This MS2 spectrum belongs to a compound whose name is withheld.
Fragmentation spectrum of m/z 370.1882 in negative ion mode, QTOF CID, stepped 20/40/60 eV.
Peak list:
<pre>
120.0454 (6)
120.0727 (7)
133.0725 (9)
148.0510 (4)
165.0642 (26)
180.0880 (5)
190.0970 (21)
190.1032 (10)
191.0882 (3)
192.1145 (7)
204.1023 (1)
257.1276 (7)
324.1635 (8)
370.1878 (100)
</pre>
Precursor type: [M-H]-
Which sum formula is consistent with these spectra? C19H25N5O3
What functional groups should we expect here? amide; methoxy; pyridine; pyrrolidine
Best-matching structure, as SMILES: COc1cccc(CCC(=O)N2CCC(C3CC3)C2c2n[nH]c(=O)n2C)n1
